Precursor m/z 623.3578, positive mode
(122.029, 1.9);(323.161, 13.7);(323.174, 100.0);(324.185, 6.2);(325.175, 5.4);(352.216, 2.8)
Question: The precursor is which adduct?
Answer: [2M+Na]+
Question: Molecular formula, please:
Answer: C18H24N2O2
Question: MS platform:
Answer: Bruker timsTOF Pro 2
Question: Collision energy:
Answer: 60 eV
Question: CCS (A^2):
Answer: 249.4
